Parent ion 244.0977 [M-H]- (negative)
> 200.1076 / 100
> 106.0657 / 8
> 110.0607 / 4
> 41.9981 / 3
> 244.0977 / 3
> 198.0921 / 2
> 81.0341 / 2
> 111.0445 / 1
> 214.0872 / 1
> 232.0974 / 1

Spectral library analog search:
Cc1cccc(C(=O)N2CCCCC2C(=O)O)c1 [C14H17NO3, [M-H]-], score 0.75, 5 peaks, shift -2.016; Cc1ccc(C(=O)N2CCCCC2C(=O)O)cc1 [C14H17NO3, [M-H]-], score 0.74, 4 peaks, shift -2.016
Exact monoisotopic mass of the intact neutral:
245.1052
Formulas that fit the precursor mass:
C14H15NO3 (-0.9 ppm), C9H16ClN5O (+2.6 ppm), C8H16N5O2P (+3.3 ppm), C9H18F3NOS (-4.7 ppm); 8 CHNOPSFCl formulas within 5 ppm
Which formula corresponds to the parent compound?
C14H15NO3
Write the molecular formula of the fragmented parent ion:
C14H14NO3-
MS2 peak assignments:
200.1076 C13H14NO-; 110.0607 C6H8NO-; 106.0657 C7H8N-
What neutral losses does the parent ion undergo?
CO2 (carbon dioxide) to 200.1076
Give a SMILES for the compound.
Cc1ccc(NC(=O)C2CC=CC2)cc1C(=O)O
Instrument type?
Orbitrap ID-X
Energy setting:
30% (normalized)
